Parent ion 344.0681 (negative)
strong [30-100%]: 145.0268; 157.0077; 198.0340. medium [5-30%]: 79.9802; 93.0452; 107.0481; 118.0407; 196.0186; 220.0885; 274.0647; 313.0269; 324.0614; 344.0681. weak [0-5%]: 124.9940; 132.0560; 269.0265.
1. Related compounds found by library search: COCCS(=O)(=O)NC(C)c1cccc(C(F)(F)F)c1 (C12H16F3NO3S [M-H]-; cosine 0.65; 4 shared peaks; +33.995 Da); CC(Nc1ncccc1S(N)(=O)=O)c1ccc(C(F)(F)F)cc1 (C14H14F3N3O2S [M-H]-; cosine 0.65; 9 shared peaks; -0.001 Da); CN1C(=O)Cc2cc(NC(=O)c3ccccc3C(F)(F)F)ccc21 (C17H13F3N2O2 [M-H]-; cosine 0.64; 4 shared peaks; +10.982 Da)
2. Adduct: [M-H]-
3. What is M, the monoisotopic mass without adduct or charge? 345.0759
4. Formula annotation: C14H14F3N3O2S
5. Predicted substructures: sulfonamide; benzene ring; pyridine; trifluoromethyl
6. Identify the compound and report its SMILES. CC(Nc1ncccc1S(N)(=O)=O)c1ccccc1C(F)(F)F
7. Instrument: Bruker timsTOF Pro 2
8. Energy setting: 40 eV
9. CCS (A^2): 170.7
